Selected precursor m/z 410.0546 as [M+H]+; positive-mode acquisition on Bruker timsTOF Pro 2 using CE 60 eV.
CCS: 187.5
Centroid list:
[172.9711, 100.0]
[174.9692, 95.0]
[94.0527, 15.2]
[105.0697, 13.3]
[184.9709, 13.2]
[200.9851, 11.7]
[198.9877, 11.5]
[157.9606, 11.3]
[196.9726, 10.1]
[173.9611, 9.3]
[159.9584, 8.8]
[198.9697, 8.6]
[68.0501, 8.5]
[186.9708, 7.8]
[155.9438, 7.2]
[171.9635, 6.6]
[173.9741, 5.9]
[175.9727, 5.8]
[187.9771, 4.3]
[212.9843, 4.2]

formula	C17H20BrN3O2S
smiles	C1CN(S(=O)(=O)c2ccc(C)c(C)c2)CCN1c1ccc(Br)cn1
